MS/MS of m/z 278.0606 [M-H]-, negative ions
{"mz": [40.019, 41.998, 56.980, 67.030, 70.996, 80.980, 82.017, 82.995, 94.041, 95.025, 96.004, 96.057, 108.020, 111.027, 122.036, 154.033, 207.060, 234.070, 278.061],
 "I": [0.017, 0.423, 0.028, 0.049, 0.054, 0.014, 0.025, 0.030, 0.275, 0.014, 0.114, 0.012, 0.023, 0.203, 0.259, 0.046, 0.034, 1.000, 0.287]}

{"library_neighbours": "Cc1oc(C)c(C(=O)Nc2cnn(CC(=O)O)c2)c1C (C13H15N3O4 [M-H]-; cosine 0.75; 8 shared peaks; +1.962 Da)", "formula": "C12H13N3O3S", "precursor_ion": "C12H12N3O3S-", "fragments": "234.070 C11H12N3OS-, 122.036 C5H4N3O-, 111.027 C6H7S-, 94.041 C4H4N3-, 41.998 CNO-", "diagnostic_ions": "41.998 = cyanate", "smiles": "Cc1cc(C(=O)Nc2cnn(CC(=O)O)c2)sc1C", "instrument": "Orbitrap ID-X, MSn scans merged into one pseudo-MS2", "collision_energy": "merged NCE 20/30/40/60"}
